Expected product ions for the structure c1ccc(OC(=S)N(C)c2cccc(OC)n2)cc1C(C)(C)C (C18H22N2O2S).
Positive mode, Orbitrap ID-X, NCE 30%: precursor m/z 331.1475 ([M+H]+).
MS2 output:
    57.070;0.12
    108.045;0.03
    126.055;0.42
    133.101;0.05
    151.112;0.28
    161.108;0.15
    162.128;0.11
    165.066;0.31
    181.043;1.00
    190.123;0.66
